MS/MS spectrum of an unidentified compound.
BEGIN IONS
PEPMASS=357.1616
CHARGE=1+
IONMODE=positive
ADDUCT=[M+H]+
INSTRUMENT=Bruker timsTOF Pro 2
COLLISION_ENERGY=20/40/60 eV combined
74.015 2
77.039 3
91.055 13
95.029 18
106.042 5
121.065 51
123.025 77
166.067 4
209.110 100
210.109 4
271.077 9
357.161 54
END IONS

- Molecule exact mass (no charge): 356.1536
- What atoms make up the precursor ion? C20H22FN2O3+
- Which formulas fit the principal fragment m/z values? 209.110 C11H14FN2O+, 123.025 C7H4FO+, 121.065 C8H9O+, 95.029 C6H4F+, 91.055 C7H7+
- Looking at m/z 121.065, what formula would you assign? C8H9O+
- So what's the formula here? C20H21FN2O3
- Determine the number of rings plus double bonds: 11
- Candidate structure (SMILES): COc1cccc(CC(=O)N2CCN(C(=O)c3cccc(F)c3)CC2)c1
